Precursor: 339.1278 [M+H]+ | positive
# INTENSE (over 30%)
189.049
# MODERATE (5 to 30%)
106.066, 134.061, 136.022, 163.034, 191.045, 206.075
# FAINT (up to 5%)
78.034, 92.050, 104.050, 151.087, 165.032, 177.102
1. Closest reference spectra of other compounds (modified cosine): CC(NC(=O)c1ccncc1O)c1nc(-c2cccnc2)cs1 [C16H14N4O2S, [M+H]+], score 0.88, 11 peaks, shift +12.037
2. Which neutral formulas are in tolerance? C18H18N4OS (+1.2 ppm), C9H22Cl2F2N6O (+1.5 ppm), C10H14N10O4 (+1.7 ppm), C14H26O5S2 (-4.9 ppm), C15H22N4OS2 (-8.8 ppm); 71 CHNOPSFCl formulas within 10 ppm
3. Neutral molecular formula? C18H18N4OS
4. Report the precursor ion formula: C18H19N4OS+
5. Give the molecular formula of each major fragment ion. 206.075 C10H12N3S+; 189.049 C10H9N2S+; 163.034 C8H7N2S+; 151.087 C8H11N2O+; 134.061 C8H8NO+; 106.066 C7H8N+; 92.050 C6H6N+
6. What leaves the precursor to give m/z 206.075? C8H7NO
7. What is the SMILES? C(=O)(CCc1cccnc1)NC(C)c1nc(-c2ccncc2)cs1
8. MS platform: Bruker timsTOF Pro 2
9. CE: 40 eV
10. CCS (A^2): 173.9
